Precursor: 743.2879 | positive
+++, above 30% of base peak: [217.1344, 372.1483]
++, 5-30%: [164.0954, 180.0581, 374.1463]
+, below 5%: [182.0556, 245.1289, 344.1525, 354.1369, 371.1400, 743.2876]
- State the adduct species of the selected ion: [2M+H]+
- Which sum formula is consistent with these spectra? C20H22ClN3O2
- Molecular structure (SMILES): CC(=O)Nc1ccc(NC2CCCN(c3ccccc3Cl)C2=O)cc1C
- State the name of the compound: N-(4-{[1-(2-chlorophenyl)-2-oxopiperidin-3-yl]amino}-2-methylphenyl)acetamide
- Instrument: Bruker timsTOF Pro 2
- Collision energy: stepped 20/40/60 eV
- CCS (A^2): 261.5
